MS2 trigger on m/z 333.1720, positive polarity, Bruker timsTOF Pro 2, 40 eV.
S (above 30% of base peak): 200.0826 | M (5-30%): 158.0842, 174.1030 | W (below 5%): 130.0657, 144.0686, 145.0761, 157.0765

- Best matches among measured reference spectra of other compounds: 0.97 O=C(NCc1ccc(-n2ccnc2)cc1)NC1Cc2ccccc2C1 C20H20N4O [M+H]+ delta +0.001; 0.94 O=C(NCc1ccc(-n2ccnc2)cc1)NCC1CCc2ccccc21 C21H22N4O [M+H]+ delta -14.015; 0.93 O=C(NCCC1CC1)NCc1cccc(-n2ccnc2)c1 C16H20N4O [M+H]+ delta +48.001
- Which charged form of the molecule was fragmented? [M+H]+
- State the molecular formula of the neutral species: C20H20N4O
- Determine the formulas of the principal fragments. 200.0826 C11H10N3O+; 174.1030 C10H12N3+; 158.0842 C10H10N2+
- Structural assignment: c1cc(-n2ccnc2)ccc1CNC(=O)NCC1Cc2ccccc21
